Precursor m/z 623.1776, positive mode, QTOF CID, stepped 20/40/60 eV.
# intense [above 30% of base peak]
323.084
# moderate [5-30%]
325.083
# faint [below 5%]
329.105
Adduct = [2M+Na]+
Formula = C13H17FN2O3S
Precursor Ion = C26H34F2N4NaO6S2+
